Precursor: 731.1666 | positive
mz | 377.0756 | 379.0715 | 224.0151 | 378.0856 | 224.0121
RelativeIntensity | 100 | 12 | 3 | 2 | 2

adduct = [2M+Na]+
formula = C16H19FN2O2S2
fragments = 224.0151 C8H8FNNaO2S+
groups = sulfonamide, benzene ring, thiazole, aryl fluoride
smiles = Cc1ccc(S(=O)(=O)NCCc2nc3c(s2)CCCC3)cc1F
instrument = Bruker timsTOF Pro 2
collision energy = 20/40/60 eV combined
ccs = 263.9
